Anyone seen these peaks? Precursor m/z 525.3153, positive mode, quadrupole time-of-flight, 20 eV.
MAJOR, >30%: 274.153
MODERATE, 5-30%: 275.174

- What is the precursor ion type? [2M+Na]+
- Calculate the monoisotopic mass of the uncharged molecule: 251.1634
- Assigned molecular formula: C13H21N3O2
